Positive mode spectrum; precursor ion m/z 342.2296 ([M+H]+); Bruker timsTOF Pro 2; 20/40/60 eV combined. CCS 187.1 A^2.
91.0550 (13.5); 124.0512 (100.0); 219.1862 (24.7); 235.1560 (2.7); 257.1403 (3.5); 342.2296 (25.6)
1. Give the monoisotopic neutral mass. 341.2216
2. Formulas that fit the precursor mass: C19H27N5O (+2.2 ppm), C13H29F2N5O3 (-4.5 ppm), C14H33FN3O3P (-6.0 ppm), C14H27F4N5 (+6.1 ppm); 17 CHNOPSFCl formulas within 10 ppm
3. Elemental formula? C19H27N5O
4. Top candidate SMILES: CCCC1CN(C(=O)c2cnn(C)c2N)CCN1Cc1ccccc1
